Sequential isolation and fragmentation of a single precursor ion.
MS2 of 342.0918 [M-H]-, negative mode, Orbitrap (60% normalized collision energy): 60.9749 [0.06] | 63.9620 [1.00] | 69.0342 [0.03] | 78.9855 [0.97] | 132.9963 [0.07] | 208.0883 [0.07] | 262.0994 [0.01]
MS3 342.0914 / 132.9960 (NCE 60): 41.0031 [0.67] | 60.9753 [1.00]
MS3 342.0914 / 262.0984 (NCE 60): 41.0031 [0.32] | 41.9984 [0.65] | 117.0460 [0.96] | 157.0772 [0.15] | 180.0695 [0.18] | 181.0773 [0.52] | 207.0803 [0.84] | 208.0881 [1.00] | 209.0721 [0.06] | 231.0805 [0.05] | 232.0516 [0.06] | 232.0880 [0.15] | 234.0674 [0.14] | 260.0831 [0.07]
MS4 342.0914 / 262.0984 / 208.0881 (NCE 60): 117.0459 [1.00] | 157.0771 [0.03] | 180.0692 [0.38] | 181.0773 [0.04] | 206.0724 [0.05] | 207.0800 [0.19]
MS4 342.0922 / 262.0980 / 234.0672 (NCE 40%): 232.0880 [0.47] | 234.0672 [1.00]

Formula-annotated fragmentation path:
C17H16N3O3S-, minus C13H11N3 gives C4H5O3S-
C17H16N3O3S-, minus CH4O2S gives C16H12N3O-, minus C3H2O gives C13H10N3-
C17H16N3O3S-, minus CH4O2S gives C16H12N3O-, minus C2H4 gives C14H8N3O-
Formula: C17H17N3O3S
Smiles: c1ccc2c(c1)ncn2-c1ccc(NC(=O)CCS(C)(=O)=O)cc1
